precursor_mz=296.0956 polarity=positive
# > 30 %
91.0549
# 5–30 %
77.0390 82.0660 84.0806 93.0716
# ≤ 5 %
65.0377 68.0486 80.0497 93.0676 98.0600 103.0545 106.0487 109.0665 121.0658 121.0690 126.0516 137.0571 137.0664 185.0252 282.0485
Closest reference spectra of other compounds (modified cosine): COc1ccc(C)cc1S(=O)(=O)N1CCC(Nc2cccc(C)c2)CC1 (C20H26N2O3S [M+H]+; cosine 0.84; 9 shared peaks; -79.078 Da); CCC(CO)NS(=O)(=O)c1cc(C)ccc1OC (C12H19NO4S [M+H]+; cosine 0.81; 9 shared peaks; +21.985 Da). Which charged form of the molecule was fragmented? [M+H-NH3]+. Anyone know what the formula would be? C14H20N2O4S. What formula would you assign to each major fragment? 91.0549 C7H7+, 82.0660 C5H8N+, 77.0390 C6H5+. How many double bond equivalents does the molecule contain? 6. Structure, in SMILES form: COc1ccc(C)cc1S(=O)(=O)N1CCC(C(N)=O)CC1. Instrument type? Bruker timsTOF Pro 2. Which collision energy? 40 eV. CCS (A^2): 159.9.
